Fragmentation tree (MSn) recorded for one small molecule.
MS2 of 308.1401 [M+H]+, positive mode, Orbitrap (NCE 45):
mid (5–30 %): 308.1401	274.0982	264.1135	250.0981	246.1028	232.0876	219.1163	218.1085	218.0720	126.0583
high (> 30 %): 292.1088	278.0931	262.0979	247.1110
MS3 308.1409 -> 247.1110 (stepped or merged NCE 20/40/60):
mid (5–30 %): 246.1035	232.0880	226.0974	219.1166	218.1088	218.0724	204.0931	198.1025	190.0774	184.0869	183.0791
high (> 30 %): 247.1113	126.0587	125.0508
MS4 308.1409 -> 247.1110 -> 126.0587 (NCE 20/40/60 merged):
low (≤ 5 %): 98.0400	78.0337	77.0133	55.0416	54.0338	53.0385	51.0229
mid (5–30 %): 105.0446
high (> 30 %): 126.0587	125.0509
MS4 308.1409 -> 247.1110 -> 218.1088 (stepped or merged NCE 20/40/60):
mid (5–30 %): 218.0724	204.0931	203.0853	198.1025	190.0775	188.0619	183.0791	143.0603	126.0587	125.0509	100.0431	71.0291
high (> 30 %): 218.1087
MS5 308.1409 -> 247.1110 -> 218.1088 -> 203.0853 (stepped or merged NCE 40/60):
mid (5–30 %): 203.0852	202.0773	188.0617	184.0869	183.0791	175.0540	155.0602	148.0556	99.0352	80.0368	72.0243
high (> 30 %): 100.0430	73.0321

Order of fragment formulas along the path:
C15H19FN3O3+ -(C2H5O2)-> C13H14FN3O+ -(C7H7NO)-> C6H7FN2+
C15H19FN3O3+ -(C2H5O2)-> C13H14FN3O+ -(CHO)-> C12H13FN3+ -(CH3)-> C11H10FN3+
What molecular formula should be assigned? C15H18FN3O3
SMILES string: CCc1ncnc(Nc2cc(OC)c(OC)c(OC)c2)c1F
